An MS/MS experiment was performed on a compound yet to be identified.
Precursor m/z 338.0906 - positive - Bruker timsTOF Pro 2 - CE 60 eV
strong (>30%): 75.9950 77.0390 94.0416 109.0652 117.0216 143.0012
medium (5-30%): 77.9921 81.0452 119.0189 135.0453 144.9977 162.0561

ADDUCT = [M+H]+
FORMULA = C15H16ClN3O4
SMILES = COc1cccc(C(CC(=O)O)NC(=O)c2c(Cl)cnn2C)c1
